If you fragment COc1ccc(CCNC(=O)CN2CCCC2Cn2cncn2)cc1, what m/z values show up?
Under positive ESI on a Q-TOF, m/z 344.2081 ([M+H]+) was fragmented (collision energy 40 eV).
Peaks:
strong (>30%): 96.081 [C6H10N+]
medium (5-30%): 112.077 [C6H10NO+] 124.076 [C7H10NO+] 135.081 [C9H11O+] 164.108 [C10H14NO+] 165.114 [C8H13N4+] 245.165 [C15H21N2O+] 275.176 [C16H23N2O2+]
weak (<5%): 105.071 [C8H9+] 121.065 [C8H9O+]
Collision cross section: 175.2
